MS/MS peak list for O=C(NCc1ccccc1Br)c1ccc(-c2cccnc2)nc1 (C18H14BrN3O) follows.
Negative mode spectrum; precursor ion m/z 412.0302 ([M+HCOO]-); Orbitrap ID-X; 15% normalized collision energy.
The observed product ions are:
> 30 %: m/z 366.0245 [C18H13BrN3O-]
5–30 %: m/z 78.9182 [Br-]; 44.9976
